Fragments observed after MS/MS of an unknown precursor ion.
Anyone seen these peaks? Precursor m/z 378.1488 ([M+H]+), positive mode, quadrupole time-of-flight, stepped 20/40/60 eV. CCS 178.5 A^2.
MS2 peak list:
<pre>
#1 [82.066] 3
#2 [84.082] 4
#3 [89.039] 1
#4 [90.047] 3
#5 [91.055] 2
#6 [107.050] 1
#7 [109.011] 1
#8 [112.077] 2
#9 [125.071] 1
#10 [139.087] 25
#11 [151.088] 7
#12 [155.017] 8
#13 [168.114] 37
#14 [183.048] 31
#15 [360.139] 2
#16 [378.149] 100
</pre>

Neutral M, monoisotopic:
377.1409
Which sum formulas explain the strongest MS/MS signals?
183.048 C9H11O2S+; 168.114 C8H14N3O+; 139.087 C7H11N2O+
Diagnostic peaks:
91.055 = benzyl/tropylium, 84.082 = tetrahydropyridinium (piperidine type)
Which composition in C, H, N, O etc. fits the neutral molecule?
C18H23N3O4S
DBE:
9
2D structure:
CCS(=O)(=O)c1cccc(CC(=O)N2CCCC(c3nc(C)no3)C2)c1
Which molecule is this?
2-[3-(ethanesulfonyl)phenyl]-1-[3-(3-methyl-1,2,4-oxadiazol-5-yl)piperidin-1-yl]ethan-1-one
